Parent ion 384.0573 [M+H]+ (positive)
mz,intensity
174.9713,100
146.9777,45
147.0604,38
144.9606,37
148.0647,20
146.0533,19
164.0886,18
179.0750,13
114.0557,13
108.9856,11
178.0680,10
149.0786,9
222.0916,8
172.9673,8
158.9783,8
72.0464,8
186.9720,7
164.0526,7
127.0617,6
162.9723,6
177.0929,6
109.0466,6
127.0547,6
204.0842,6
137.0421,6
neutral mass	383.0491
formula	C18H16Cl2FNO3
precursor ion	C18H17Cl2FNO3+
fragments	174.9713 C7H5Cl2O+, 164.0886 C10H11FN+, 147.0604 C10H8F+, 146.0533 C10H7F+, 144.9606 C6H3Cl2+
smiles	O=C(COc1ccc(Cl)c(Cl)c1)N1CC(O)CC1c1cccc(F)c1
instrument	Bruker timsTOF Pro 2
collision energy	40 eV
ccs	191.0
